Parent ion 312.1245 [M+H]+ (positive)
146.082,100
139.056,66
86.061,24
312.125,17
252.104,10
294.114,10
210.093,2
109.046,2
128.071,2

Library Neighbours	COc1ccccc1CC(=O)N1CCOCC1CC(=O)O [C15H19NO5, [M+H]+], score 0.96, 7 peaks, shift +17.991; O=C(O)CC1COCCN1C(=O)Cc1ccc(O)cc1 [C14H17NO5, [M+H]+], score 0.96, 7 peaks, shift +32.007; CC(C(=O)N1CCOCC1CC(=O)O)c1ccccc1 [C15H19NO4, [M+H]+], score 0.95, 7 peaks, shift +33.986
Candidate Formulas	C15H18FNO5 (+1.0 ppm), C11H23ClN3O3P (+2.1 ppm), C11H17N7O2S (+2.5 ppm), C12H18N5O3P (+8.0 ppm), C13H17F4NO3 (+8.9 ppm); 40 CHNOPSFCl formulas within 10 ppm
Formula	C15H18FNO5
Smiles	COc1ccc(F)cc1CC(=O)N1CCOCC1CC(=O)O
Name	2-{4-[2-(5-fluoro-2-methoxyphenyl)acetyl]morpholin-3-yl}acetic acid
Instrument	Bruker timsTOF Pro 2
Collision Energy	20 eV
Ccs	167.0
